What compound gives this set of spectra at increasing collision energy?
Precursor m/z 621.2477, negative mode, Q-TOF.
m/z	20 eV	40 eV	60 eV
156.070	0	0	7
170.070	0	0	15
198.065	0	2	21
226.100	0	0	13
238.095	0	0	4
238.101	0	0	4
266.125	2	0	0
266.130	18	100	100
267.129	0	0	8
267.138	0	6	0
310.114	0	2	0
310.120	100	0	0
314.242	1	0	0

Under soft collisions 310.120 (C17H16N3O3-) leads; under hard collisions 266.130 (C16H16N3O-) leads.
What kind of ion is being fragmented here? [2M-H]-. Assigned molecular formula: C17H17N3O3. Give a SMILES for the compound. C12(CC1)CC2C(=O)NCc1cccc(-n2ccc(C(=O)O)n2)c1. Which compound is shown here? 1-{3-[({spiro[2.2]pentan-1-yl}formamido)methyl]phenyl}-1H-pyrazole-3-carboxylic acid.
